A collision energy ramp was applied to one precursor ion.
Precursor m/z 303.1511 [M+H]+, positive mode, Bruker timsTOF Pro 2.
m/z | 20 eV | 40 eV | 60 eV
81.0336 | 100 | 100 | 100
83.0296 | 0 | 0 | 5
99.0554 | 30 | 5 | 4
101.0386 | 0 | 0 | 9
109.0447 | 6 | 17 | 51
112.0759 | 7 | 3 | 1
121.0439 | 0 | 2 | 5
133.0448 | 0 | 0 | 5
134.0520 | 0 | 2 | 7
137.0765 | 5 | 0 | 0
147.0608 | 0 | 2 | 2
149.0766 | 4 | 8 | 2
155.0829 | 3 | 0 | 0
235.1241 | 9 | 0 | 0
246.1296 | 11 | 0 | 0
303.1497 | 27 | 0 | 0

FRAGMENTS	109.0447 C7H6F+; 99.0554 C4H7N2O+; 81.0336 C5H5O+
FORMULA	C17H19FN2O2
SMILES	c1cccc(C2(CNC(=O)N(C)Cc3ccco3)CC2)c1F
NAME	3-{[1-(2-fluorophenyl)cyclopropyl]methyl}-1-[(furan-2-yl)methyl]-1-methylurea
